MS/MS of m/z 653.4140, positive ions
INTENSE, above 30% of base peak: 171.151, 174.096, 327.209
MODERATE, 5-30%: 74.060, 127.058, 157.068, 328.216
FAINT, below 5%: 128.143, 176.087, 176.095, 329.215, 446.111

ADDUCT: [2M+H]+
FORMULA: C17H30N2O2S
RDBE: 4
SMILES: O=C(NC1CCCCCCC1)NC1CCOC2(CCSC2)C1
INSTRUMENT: Bruker timsTOF Pro 2
COLLISION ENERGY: 20/40/60 eV combined
CCS: 268.6
